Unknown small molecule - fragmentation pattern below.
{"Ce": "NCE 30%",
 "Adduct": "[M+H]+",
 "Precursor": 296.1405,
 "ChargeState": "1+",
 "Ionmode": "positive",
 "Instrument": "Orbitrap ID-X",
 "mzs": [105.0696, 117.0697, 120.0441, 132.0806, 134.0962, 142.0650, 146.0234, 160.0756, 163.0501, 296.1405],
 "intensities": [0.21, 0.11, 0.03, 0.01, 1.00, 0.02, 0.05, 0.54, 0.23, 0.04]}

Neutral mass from [M+H]+: 296.1405 - 1.0073 = 295.1332 Da.
Formula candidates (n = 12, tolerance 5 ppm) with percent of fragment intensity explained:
C14H18FN3O3 0.0 ppm, 100%
C15H22NO3P -1.7 ppm, 89%
C16H22ClNO2 -2.3 ppm, 86%
C17H17N3O2 +3.9 ppm, 100%
Fragment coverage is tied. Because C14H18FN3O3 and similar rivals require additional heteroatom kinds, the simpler C17H17N3O2 is chosen (+3.9 ppm; RDBE 11).
Annotated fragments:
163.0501 C8H7N2O2+, loss of C9H11N
160.0756 C10H10NO+, loss of C7H8N2O
134.0962 C9H12N+, loss of C8H6N2O2
117.0697 C9H9+, loss of C8H9N3O2
105.0696 C8H9+, loss of C9H9N3O2
Structural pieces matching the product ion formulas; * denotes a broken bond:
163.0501 *C(=O)Nc1ccc(C(N)=O)cc1
160.0756 *C(=O)N1CCc2ccccc2C1
134.0962 *N1CCc2ccccc2C1
117.0697 *CCc1ccccc1C*
The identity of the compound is NC(=O)c1ccc(NC(=O)N2CCc3ccccc3C2)cc1, formula C17H17N3O2.
